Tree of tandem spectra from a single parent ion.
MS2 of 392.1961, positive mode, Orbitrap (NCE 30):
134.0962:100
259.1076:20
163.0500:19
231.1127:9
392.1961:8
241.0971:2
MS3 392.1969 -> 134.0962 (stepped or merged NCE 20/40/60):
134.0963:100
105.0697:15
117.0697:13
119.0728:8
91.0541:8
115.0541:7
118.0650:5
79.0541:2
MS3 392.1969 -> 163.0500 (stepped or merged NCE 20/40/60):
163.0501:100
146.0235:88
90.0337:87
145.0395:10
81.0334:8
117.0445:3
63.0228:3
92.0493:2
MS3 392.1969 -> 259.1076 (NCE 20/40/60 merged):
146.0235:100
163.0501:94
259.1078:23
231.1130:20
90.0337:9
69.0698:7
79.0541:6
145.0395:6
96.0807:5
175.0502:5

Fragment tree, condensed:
C23H26N3O3+ -(C14H14N2O3)-> C9H12N+
C23H26N3O3+ -(C15H19NO)-> C8H7N2O2+
C23H26N3O3+ -(C9H11N)-> C14H15N2O3+
Q: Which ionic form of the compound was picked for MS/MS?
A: [M+H]+
Q: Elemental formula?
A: C23H25N3O3
Q: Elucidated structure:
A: [nH]1c(=O)n(CCCCCC(=O)N2CCc3ccccc3C2)c(=O)c2ccccc12
